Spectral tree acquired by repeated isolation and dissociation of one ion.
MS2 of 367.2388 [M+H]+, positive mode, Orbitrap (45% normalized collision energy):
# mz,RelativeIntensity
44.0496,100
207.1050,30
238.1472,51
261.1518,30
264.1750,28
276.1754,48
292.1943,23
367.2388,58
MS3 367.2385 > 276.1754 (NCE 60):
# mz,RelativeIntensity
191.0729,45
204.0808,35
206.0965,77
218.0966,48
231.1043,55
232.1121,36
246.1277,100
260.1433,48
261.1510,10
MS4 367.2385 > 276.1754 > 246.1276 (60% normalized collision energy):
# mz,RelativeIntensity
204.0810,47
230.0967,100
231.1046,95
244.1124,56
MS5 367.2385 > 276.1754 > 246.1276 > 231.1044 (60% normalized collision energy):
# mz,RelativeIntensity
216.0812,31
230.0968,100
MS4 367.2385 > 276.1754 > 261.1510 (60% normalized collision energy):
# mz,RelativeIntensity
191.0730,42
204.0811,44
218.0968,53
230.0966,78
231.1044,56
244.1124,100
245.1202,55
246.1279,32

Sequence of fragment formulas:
C23H31N2O2+ -(C3H9NO2)-> C20H22N+ -(C2H6)-> C18H16N+ -(CH3)-> C17H13N+
C23H31N2O2+ -(C3H9NO2)-> C20H22N+ -(CH3)-> C19H19N+
{"formula": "C23H30N2O2", "class": "Ergoline and derivatives / Clavines and derivatives", "smiles": "C=CC(C)(C)c1[nH]c2cccc3c2c1CC1C3C(OC(C)=O)C(C)CN1C", "name": "Fumigaclavine C"}
